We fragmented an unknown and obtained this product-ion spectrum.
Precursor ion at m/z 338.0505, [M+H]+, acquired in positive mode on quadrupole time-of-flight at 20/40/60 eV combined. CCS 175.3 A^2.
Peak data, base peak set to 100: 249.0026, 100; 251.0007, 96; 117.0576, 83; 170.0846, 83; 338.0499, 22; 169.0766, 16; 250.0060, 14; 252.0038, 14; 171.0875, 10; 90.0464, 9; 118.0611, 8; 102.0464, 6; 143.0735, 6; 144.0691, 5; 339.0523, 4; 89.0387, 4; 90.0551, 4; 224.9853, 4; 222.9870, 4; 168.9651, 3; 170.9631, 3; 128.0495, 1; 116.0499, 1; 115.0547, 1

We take [M+H]+, so the intact neutral weighs 338.0505 - 1.0073 = 337.0432 Da.
Allowing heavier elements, C14H16BrN3O2 fits at +1.9 ppm (RDBE 8).
Interpretation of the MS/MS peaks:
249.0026 C11H10BrN2+, loss of C3H7NO2
222.9870 C9H8BrN2+, loss of C5H9NO2
170.0846 C11H10N2+, loss of C3H7BrNO2
169.0766 C11H9N2+, loss of C3H8BrNO2
144.0691 C9H8N2+, loss of C5H9BrNO2
90.0551 C3H8NO2+, loss of C11H9BrN2
Fragmentation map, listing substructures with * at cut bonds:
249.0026 *C(C)c1nc(-c2ccc(Br)cc2)c[nH]1
222.9870 *c1nc(-c2ccc(Br)cc2)c[nH]1
170.0846 *c1ccc(-c2c[nH]c(C(*)C)n2)cc1
169.0766 *c1ccc(-c2c[nH]c(C(*)C)n2)cc1
Structure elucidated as COCC(=O)NC(C)c1nc(-c2ccc(Br)cc2)c[nH]1; its formula is C14H16BrN3O2.
